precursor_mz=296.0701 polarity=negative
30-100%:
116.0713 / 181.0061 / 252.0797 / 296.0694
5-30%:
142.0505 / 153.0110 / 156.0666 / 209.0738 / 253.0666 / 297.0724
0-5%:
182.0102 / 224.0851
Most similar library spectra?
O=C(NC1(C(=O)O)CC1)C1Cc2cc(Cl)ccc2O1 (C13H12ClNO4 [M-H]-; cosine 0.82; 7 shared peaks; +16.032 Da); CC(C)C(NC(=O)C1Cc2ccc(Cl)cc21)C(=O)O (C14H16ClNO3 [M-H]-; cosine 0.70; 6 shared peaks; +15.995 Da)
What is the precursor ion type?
[M-H]-
Best-fit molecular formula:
C14H16ClNO4
Which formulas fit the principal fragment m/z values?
252.0797 C13H15ClNO2-; 181.0061 C9H6ClO2-; 156.0666 C7H10NO3-; 153.0110 C8H6ClO-; 116.0713 C5H10NO2-
What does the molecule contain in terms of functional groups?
carboxylic acid, amide, benzene ring, aryl chloride
Compound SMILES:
CC(C)C(NC(=O)C1Cc2cc(Cl)ccc2O1)C(=O)O
Annotated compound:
(2S)-2-[(5-chloro-2,3-dihydro-1-benzofuran-2-yl)formamido]-3-methylbutanoic acid
Which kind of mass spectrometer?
Bruker timsTOF Pro 2
CE:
20 eV
CCS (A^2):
173.2
